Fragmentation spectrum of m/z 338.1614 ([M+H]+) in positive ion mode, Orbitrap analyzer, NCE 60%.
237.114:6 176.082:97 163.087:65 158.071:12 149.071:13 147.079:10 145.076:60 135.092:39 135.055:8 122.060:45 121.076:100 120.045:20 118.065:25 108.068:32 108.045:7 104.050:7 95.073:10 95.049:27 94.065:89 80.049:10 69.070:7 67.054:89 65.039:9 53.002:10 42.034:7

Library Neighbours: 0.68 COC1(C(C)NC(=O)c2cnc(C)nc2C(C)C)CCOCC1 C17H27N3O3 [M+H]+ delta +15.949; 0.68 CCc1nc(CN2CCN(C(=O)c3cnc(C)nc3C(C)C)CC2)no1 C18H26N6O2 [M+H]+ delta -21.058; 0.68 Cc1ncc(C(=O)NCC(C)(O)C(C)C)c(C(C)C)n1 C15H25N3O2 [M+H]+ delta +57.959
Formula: C18H19N5O2
Fragments: 176.082 C9H10N3O+; 163.087 C9H11N2O+; 145.076 C9H9N2+; 121.076 C7H9N2+; 67.054 C5H7+
Groups: ester; benzene ring; pyrimidine
Smiles: n1cn(C)nc1-c1ccc(OC(=O)c2cnc(C)nc2C(C)C)cc1
